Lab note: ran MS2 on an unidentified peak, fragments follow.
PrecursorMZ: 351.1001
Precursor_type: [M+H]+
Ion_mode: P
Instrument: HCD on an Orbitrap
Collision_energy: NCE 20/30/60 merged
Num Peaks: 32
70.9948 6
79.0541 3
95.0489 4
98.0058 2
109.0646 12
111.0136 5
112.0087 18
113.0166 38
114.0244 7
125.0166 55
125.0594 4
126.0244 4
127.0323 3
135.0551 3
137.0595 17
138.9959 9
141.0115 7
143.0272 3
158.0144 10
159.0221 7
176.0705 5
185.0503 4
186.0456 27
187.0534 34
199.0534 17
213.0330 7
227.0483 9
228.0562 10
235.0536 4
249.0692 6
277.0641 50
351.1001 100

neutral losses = C3H6O2 (C3H6O2 (methyl acetate or propionic acid)) to 277.0641
formula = C16H18N2O5S
smiles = CCOC(=O)Cc1csc(NC(=O)COc2ccc(OC)cc2)n1
